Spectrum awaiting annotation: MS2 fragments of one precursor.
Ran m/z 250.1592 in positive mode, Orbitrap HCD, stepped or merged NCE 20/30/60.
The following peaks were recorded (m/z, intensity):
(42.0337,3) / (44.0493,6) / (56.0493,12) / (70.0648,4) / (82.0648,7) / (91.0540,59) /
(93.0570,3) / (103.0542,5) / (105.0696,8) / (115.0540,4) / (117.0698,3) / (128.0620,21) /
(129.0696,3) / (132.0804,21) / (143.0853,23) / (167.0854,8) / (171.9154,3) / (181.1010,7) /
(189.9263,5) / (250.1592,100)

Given [M+H-H2O]+, one obtains M = 250.1592 + 17.0033 = 267.1625 Da.
5 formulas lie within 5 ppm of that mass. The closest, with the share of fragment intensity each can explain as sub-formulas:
C18H21NO +0.7 ppm, 96%
C8H19F2N7O +2.1 ppm, 61%
C15H22FNO2 -3.6 ppm, 89%
The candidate C18H21NO wins on explained fragment intensity; error +0.7 ppm, RDBE 9.
Peak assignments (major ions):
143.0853 C11H11+, loss of C7H9N
132.0804 C9H10N+, loss of C9H10
128.0620 C10H8+, loss of C8H12N
91.0540 C7H7+, loss of C11H13N
56.0493 C3H6N+, loss of C15H14
Chemical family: Benzenoids > Benzene and substituted derivatives > Diphenylmethanes
The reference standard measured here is Azacyclonol, C18H21NO, OC(c1ccccc1)(c1ccccc1)C1CCNCC1.
